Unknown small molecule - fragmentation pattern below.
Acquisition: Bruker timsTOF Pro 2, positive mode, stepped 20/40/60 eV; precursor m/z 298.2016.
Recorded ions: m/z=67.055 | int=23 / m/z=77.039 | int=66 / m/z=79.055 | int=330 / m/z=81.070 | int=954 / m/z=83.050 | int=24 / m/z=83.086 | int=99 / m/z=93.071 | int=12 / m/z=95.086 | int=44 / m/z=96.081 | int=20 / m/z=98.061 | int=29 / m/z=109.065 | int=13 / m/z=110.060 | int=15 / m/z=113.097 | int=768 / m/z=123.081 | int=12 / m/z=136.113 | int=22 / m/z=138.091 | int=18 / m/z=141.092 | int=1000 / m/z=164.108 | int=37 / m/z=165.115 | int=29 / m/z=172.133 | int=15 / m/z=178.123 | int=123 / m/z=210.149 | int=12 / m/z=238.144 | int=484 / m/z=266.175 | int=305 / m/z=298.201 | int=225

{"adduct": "[M+H]+", "formula": "C16H27NO4", "smiles": "C1CC(CCC(=O)O)CN(C(=O)C2(CCOC)CCC2)C1", "name": "3-{1-[1-(2-methoxyethyl)cyclobutanecarbonyl]piperidin-3-yl}propanoic acid"}
